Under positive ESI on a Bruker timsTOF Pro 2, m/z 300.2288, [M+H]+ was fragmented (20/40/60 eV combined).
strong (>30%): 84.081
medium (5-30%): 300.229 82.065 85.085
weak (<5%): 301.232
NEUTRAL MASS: 299.2209
FORMULA: C15H29N3O3
SMILES: CCOCC(O)CN1CCN(C(=O)C2CCCN2C)CC1
NAME: 1-ethoxy-3-[4-(1-methylpyrrolidine-2-carbonyl)piperazin-1-yl]propan-2-ol
